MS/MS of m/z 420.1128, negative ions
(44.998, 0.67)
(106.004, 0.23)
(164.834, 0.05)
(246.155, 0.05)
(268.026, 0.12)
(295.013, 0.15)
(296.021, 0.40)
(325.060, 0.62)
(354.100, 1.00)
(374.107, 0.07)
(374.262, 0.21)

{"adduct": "[M+HCOO]-", "neutral_mass": "375.1150", "formula": "C19H19ClFN3O2", "fragments": "374.107 C19H18ClFN3O2-", "neutral_losses": "CH2O2 (formic acid from the adduct) to 374.107", "smiles": "CCOc1cc2ncnc(NCc3c(F)cccc3Cl)c2cc1OCC", "instrument": "Orbitrap ID-X", "collision_energy": "stepped or merged NCE 15/20/60"}
